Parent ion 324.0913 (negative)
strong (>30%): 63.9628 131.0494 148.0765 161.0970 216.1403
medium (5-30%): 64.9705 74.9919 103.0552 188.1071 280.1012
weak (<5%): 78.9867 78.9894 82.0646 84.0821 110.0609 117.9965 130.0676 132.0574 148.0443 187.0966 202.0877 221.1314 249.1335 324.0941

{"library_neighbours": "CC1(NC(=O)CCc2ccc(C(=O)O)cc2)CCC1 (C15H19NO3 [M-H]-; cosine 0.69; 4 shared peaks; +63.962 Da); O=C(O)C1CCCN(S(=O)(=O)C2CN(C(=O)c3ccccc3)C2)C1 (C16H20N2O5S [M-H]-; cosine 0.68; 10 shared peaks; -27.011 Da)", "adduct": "[M-H]-", "candidate_formulas": "C15H19NO5S (+0.6 ppm), C9H17F5N3O2P (+2.2 ppm), C10H20ClN5O3S (+3.2 ppm), C15H16FNO6 (+7.4 ppm); 58 CHNOPSFCl formulas within 10 ppm", "formula": "C15H19NO5S", "fragments": "280.1012 C14H18NO3S-; 216.1403 C14H18NO-; 188.1071 C12H14NO-; 148.0765 C9H10NO-; 131.0494 C9H7O-; 103.0552 C8H7-; 64.9705 HO2S-; 63.9628 O2S-", "groups": "carboxylic acid, amide, sulfone, benzene ring", "name": "4-{2-[(1,1-dioxo-1lambda6-thian-4-yl)carbamoyl]ethyl}benzoic acid", "smiles": "O=C(CCc1ccc(C(=O)O)cc1)NC1CCS(=O)(=O)CC1", "instrument": "Bruker timsTOF Pro 2", "collision_energy": "40 eV", "ccs": "174.7"}
